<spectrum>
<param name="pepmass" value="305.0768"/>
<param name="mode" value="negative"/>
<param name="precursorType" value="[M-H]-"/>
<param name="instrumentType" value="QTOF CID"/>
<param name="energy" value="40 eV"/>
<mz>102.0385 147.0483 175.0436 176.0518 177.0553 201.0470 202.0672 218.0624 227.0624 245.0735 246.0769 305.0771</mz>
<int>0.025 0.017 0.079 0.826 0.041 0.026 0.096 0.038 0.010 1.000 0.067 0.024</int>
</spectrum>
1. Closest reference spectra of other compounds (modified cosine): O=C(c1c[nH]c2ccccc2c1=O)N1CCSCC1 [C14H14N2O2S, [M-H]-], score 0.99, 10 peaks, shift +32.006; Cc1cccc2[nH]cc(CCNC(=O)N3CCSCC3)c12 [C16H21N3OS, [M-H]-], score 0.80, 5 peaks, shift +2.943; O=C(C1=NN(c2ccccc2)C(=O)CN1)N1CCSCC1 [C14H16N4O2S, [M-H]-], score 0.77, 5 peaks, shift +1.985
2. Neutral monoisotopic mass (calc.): 306.0838
3. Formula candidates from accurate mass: C15H15FN2O2S (+0.8 ppm), C16H19O2PS (-0.9 ppm), C23H11F (-1.3 ppm), C9H21Cl2FN4S (-2.4 ppm), C15H10N6O2 (-8.0 ppm); 62 CHNOPSFCl formulas within 10 ppm
4. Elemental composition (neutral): C15H15FN2O2S
5. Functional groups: amide, thioether, benzene ring, pyridine, aryl fluoride
6. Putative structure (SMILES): Cc1cc(F)cc2c(=O)c(C(=O)N3CCSCC3)c[nH]c12
7. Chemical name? 6-fluoro-8-methyl-3-(thiomorpholine-4-carbonyl)-1,4-dihydroquinolin-4-one
